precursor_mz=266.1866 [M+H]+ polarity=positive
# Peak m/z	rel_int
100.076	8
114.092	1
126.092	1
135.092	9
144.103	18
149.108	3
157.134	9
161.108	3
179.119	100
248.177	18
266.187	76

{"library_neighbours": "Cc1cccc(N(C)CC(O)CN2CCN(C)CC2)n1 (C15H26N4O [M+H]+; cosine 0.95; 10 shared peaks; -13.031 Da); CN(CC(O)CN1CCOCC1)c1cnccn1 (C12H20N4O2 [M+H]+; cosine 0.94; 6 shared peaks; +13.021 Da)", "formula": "C14H23N3O2", "fragments": "248.177 C14H22N3O+; 179.119 C10H15N2O+; 161.108 C10H13N2+; 157.134 C8H17N2O+; 144.103 C7H14NO2+; 135.092 C8H11N2+; 100.076 C5H10NO+", "smiles": "Cc1cccc(N(C)CC(O)CN2CCOCC2)n1", "instrument": "Bruker timsTOF Pro 2", "collision_energy": "20 eV", "ccs": "163.2"}
